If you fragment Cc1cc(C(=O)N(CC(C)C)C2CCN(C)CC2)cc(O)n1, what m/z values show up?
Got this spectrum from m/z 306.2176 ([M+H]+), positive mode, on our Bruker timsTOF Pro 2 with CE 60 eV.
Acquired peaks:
short (<5%) at m/z 68.0509 [C4H6N+] 82.0644 [C5H8N+] 84.0454 125.0721 [C6H9N2O+] 136.0384 142.0639.
medium (5-30%) at m/z 83.0741 [C5H9N+] 96.0812 [C6H10N+] 108.0468 [C6H6NO+].
tall (>30%) at m/z 70.0655 [C4H8N+] 98.0966 [C6H12N+].
Ion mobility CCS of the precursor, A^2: 177.6
